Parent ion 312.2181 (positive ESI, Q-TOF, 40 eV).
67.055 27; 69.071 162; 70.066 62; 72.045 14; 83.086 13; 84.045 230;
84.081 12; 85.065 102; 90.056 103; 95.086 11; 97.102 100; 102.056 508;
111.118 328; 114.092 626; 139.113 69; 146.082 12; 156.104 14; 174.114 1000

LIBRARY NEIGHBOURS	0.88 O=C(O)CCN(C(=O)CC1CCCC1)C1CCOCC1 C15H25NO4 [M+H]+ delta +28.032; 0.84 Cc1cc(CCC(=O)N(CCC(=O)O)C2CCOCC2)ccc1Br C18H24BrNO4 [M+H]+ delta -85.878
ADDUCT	[M+H]+
CANDIDATE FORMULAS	C18H25N5 (-0.6 ppm), C17H29NO4 (+3.7 ppm), C17H30ClN3 (-6.4 ppm), C13H31FN3O2P (-9.5 ppm); 13 CHNOPSFCl formulas within 10 ppm
FORMULA	C17H29NO4
GROUPS	carboxylic acid; amide
SMILES	O=C(O)CCN(C(=O)CC1CCCCCC1)C1CCOCC1
